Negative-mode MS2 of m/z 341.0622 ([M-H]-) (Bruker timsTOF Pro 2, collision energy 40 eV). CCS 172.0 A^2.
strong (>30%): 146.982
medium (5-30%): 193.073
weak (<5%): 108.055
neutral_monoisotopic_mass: 342.0695. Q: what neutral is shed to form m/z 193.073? C6H3ClF2. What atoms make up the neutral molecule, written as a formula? C14H13ClF2N4O2. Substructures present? amide; benzene ring; aryl fluoride; aryl chloride. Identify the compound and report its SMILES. O=C(NCC1CCOC1c1ncn[nH]1)c1c(F)ccc(F)c1Cl.
